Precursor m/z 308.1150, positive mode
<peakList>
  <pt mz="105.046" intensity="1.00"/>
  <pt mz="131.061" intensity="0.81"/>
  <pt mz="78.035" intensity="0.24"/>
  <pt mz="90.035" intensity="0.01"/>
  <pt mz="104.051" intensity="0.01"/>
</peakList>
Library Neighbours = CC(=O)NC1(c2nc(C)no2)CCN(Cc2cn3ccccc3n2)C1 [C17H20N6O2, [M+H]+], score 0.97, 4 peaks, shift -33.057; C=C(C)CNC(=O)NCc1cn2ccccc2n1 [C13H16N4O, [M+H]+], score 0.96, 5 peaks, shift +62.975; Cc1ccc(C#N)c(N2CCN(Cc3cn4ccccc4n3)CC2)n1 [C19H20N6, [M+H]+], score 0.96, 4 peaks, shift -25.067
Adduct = [M+H]+
Candidate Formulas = C16H13N5O2 (+2.6 ppm), C11H14ClN9 (+5.4 ppm), C9H18FN7S2 (+9.1 ppm); 39 CHNOPSFCl formulas within 10 ppm
Formula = C16H13N5O2
Fragments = 131.061 C8H7N2+, 105.046 C6H5N2+
Groups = nitrile, pyridine, imidazole, pyrimidine
Smiles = N#Cc1cn(C2CC2)c(=O)n(Cc2cn3ccccc3n2)c1=O
Instrument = Bruker timsTOF Pro 2
Collision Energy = 60 eV
Ccs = 175.5
